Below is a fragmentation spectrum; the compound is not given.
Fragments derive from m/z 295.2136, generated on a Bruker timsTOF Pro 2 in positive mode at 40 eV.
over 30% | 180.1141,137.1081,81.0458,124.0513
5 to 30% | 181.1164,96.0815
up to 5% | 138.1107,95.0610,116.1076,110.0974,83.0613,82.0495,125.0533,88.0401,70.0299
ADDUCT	[M+H]+
FORMULA	C15H26N4O2
SMILES	n1(CC(C)C)ccnc1CNC(=O)N1CCOCC1CC
NAME	3-ethyl-N-{[1-(2-methylpropyl)-1H-imidazol-2-yl]methyl}morpholine-4-carboxamide
